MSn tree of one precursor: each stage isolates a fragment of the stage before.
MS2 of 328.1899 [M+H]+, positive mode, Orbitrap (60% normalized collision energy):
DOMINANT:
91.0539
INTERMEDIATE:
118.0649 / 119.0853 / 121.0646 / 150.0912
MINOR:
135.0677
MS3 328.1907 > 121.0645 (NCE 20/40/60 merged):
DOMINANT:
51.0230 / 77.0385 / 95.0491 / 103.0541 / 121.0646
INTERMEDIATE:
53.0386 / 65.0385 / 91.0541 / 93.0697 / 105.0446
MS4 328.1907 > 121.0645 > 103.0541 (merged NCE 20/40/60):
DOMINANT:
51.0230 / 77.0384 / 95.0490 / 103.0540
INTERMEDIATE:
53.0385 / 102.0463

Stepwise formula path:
C20H26NO3+ -(C12H17NO2)-> C8H9O+ -(H2O)-> C8H7+
So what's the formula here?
C20H25NO3
Top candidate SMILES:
CCC(C(=O)NCC(OC)c1ccccc1OC)c1ccccc1
